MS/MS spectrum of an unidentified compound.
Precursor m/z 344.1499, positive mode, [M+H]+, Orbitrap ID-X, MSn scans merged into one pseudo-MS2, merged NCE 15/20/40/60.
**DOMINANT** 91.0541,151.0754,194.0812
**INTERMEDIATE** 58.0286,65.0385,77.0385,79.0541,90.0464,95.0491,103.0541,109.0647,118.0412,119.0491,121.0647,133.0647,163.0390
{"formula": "C19H21NO5", "smiles": "COc1ccc(C(CO)N(C)C(=O)c2cc(C(=O)O)ccc2C)cc1"}
